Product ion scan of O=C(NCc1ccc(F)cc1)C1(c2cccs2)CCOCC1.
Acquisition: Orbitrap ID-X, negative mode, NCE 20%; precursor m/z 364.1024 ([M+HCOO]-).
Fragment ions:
# Product m/z | rel_int
44.9976 | 100
165.0372 | 10
318.0969 | 90
